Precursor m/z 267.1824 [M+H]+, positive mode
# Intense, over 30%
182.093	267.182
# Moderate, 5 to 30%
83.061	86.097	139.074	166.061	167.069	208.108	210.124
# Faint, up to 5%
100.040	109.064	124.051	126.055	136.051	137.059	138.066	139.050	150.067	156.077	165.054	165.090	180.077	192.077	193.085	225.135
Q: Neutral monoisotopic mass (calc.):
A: 266.1743
Q: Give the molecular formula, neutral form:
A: C13H22N4O2
Q: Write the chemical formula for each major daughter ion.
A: 210.124 C10H16N3O2+, 208.108 C10H14N3O2+, 182.093 C8H12N3O2+, 167.069 C7H9N3O2+, 166.061 C7H8N3O2+
Q: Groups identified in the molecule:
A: methoxy; tertiary amine; piperazine; pyrimidine
Q: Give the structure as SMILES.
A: COc1cc(OC)nc(N2CCN(C(C)C)CC2)n1
Q: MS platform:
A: Bruker timsTOF Pro 2
Q: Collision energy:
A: stepped 20/40/60 eV
Q: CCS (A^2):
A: 165.9
